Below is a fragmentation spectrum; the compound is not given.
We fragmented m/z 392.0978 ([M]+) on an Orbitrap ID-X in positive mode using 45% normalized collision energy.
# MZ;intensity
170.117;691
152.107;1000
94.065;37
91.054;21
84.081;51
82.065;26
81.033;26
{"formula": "C19H22NO4S2+", "class": "Oxazinanes / Morpholines", "smiles": "C[N+]1(C)C2CC(OC(=O)C(O)(c3cccs3)c3cccs3)CC1C1OC12", "name": "Tiotropium"}
